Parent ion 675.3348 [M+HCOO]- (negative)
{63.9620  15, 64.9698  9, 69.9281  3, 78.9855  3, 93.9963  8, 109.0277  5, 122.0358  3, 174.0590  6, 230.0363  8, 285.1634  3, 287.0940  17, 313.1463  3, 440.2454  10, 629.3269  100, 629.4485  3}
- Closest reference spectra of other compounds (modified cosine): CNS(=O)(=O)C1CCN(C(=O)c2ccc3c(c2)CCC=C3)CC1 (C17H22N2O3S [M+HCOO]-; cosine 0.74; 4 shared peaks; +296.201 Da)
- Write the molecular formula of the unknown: C32H47FN6O4S
- Main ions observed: 629.3269 C32H46FN6O4S-, 64.9698 HO2S-, 63.9620 O2S-
- Rings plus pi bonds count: 12
- SMILES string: CC(C)N(C(=O)c1cc(F)ccc1Oc1cncnc1N1CC2(CCN(CC3CCC(NS(C)(=O)=O)CC3)CC2)C1)C(C)C
- Which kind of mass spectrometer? Orbitrap ID-X
- Which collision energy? merged NCE 15/20/60
